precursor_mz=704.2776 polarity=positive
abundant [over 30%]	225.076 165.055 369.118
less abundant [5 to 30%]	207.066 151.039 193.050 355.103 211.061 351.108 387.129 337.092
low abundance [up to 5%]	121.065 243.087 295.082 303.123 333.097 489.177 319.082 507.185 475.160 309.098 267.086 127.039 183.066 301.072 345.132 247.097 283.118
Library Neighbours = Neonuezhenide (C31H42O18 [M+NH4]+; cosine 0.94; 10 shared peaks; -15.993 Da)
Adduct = [M+NH4]+
Neutral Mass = 686.2422
Formula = C31H42O17
Class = Lipids and lipid-like molecules / Saccharolipids
Smiles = O(CC1OC(OCCc2ccc(O)cc2)C(O)C(O)C1O)C(=O)CC1C(C(=O)OC)=COC(OC2OC(CO)C(O)C(O)C2O)C1=CC
Name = Nuezhenide
Instrument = Orbitrap ID-X
Collision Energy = NCE 20%
